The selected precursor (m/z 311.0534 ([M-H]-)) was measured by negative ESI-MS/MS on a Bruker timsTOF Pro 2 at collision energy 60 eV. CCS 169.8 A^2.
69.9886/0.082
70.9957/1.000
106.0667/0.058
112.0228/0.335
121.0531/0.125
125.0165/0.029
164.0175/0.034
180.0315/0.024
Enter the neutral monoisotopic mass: 312.0602. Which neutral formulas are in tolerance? C21H12OS (-0.7 ppm), C7H15F3N2O6S (+1.2 ppm), C13H16N2O3S2 (+1.4 ppm), C15H15Cl2FN2 (+3.3 ppm), C8H17ClN6OS2 (+4.2 ppm); 74 CHNOPSFCl formulas within 10 ppm. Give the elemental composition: C13H16N2O3S2. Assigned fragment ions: 121.0531 C7H7NO-; 112.0228 C5H6NS-; 106.0667 C7H8N-. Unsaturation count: 7. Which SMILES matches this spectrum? COc1cc(C)ccc1NS(=O)(=O)c1sc(C)nc1C.
